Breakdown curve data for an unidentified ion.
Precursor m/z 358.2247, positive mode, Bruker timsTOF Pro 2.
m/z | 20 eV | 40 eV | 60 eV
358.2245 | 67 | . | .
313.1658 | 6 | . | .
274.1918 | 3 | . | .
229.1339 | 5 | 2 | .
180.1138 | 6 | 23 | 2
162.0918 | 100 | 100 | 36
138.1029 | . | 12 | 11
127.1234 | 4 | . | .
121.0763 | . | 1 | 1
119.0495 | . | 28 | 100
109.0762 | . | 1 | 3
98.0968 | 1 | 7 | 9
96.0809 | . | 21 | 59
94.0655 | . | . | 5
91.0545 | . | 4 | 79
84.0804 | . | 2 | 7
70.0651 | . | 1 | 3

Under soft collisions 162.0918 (C10H12NO+) leads; under hard collisions 119.0495 (C8H7O+) leads.
1. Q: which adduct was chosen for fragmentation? [M+H]+
2. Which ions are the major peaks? 180.1138 C9H14N3O+, 162.0918 C10H12NO+, 138.1029 C7H12N3+, 119.0495 C8H7O+, 96.0809 C6H10N+, 91.0545 C7H7+
3. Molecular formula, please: C19H27N5O2
4. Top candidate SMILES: Cc1nc(CN2CCCC(NC(=O)c3ccccc3CN(C)C)C2)no1
